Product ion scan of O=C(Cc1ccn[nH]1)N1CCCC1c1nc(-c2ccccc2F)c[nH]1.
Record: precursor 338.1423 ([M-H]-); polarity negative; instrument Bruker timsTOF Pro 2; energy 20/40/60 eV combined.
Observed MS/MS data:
141.0455 [8%] 161.0518 [6%] 175.0674 [4%] 186.0469 [13%] 201.0824 [6%] 202.0786 [13%] 213.0829 [5%] 230.1095 [100%] 338.1412 [16%]
